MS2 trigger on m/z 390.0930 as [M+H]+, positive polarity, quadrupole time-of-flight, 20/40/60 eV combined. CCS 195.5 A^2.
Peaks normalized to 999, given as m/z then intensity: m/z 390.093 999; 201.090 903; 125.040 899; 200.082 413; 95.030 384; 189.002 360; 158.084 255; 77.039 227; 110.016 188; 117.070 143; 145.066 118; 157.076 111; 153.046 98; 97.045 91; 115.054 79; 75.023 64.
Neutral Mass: 389.0846
Fragments: 189.002 C7H6FO3S+; 158.084 C10H10N2+; 157.076 C10H9N2+; 125.040 C7H6FO+; 117.070 C9H9+; 97.045 C6H6F+; 95.030 C6H4F+; 77.039 C6H5+
Formula: C18H16FN3O4S
Groups: methoxy; sulfonamide; benzene ring; aryl fluoride
Smiles: c1cc(F)c(OC)cc1S(=O)(=O)Nc1nnc(-c2ccc3c(c2)CCC3)o1
Name: N-[5-(2,3-dihydro-1H-inden-5-yl)-1,3,4-oxadiazol-2-yl]-4-fluoro-3-methoxybenzene-1-sulfonamide
